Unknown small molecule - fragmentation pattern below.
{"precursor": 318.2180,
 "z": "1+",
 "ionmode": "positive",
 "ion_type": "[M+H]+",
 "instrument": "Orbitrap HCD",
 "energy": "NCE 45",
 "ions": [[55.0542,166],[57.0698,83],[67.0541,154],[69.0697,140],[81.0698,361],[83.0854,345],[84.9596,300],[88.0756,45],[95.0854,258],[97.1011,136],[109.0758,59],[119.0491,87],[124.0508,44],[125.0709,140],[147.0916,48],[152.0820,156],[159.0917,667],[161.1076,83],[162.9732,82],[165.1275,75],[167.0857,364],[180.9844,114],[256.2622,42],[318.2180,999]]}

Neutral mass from [M+H]+: 318.2180 - 1.0073 = 317.2107 Da.
Tolerance 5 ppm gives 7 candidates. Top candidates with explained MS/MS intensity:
C18H27N3O2 +1.2 ppm, 77%
C15H28FN3O3 -2.4 ppm, 50%
C13H28ClN7 +3.9 ppm, 48%
With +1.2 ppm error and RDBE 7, C18H27N3O2 fits the fragments better than the alternatives.
Fragment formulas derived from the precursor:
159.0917 C10H11N2+, loss of C8H17NO2
152.0820 C7H10N3O+, loss of C11H18O
125.0709 C6H9N2O+, loss of C12H19NO
95.0854 C7H11+, loss of C11H17N3O2
83.0854 C6H11+, loss of C12H17N3O2
81.0698 C6H9+, loss of C12H19N3O2
69.0697 C5H9+, loss of C13H19N3O2
67.0541 C5H7+, loss of C13H21N3O2
55.0542 C4H7+, loss of C14H21N3O2
Pretty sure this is 2-(4-butylcyclohexyl)-5-(4-morpholinyl)-1,3-oxazole-4-carbonitrile, C18H27N3O2, SMILES CCCCC1CCC(c2nc(C#N)c(N3CCOCC3)o2)CC1.
